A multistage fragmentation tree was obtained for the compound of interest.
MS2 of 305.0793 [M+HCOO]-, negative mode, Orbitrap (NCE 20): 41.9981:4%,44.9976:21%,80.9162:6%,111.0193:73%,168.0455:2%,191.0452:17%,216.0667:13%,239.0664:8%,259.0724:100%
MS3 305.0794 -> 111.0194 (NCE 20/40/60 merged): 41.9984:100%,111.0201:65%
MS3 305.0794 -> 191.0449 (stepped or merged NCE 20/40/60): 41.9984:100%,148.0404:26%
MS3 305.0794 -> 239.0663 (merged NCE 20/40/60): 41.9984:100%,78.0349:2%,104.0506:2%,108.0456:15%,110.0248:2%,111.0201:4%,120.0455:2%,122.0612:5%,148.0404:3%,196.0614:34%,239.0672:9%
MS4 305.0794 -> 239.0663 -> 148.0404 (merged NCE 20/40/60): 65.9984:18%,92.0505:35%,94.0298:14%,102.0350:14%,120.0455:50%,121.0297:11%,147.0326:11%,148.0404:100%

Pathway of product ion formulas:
C11H14FN2O7- -(C7H11FO5)-> C4H3N2O2-
C11H14FN2O7- -(C2H7FO4)-> C9H7N2O3-
C11H14FN2O7- -(CH3FO2)-> C10H11N2O5-
Formula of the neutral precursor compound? C10H13FN2O5
What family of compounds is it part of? Pyrimidine nucleosides / Pyrimidine 2-deoxyribonucleosides
Enter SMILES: CC1(F)C(O)C(CO)OC1n1ccc(=O)[nH]c1=O
